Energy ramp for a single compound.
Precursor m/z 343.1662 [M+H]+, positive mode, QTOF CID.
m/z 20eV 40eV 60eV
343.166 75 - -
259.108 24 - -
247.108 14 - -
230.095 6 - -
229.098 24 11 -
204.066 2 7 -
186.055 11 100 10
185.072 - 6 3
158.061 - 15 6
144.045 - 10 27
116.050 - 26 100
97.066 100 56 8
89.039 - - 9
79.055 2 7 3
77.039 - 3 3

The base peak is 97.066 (C6H9O+) when the collision energy is low and 116.050 (C8H6N+) when it is high.
Q: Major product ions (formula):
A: 259.108 C14H15N2O3+, 247.108 C13H15N2O3+, 229.098 C13H13N2O2+, 186.055 C11H8NO2+, 158.061 C10H8NO+, 144.045 C9H6NO+, 116.050 C8H6N+, 97.066 C6H9O+
Q: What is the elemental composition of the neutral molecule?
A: C19H22N2O4
Q: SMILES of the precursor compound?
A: Cc1oc(-c2ccccc2)nc1C(=O)N1CCOC2(CCCOC2)C1
